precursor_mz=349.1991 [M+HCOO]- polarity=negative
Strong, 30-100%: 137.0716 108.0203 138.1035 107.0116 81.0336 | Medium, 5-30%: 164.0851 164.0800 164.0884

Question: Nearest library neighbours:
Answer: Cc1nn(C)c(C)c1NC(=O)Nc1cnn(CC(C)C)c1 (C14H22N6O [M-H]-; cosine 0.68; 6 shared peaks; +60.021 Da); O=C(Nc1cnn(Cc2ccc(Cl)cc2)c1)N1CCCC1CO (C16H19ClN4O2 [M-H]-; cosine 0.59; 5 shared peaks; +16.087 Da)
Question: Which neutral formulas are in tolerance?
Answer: C15H24N6O (-0.9 ppm), C13H29N4O2P (-6.3 ppm), C17H30F2S (-9.0 ppm), C19H28O3 (-9.7 ppm); 13 CHNOPSFCl formulas within 10 ppm
Question: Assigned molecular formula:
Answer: C15H24N6O
Question: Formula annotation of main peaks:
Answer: 138.1035 C7H12N3-, 137.0716 C7H9N2O-, 108.0203 C4H2N3O-
Question: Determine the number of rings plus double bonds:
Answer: 7
Question: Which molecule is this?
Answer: 1,3-bis[1-(2-methylpropyl)-1H-pyrazol-4-yl]urea
Question: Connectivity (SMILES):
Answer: CC(C)Cn1cc(NC(=O)Nc2cnn(CC(C)C)c2)cn1
Question: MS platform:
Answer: Bruker timsTOF Pro 2
Question: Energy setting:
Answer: 40 eV
Question: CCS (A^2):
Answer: 197.9
